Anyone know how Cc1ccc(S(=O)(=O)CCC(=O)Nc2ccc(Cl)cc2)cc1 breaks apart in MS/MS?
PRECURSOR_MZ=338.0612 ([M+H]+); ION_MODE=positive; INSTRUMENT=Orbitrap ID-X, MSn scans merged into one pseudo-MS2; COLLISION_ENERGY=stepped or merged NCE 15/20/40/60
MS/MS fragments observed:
44.979	7
55.018	13
65.038	57
67.054	21
77.038	8
78.046	8
91.054	62
95.049	9
111.026	29
121.011	3
128.026	4
139.021	100
182.037	6
211.042	39
338.061	7
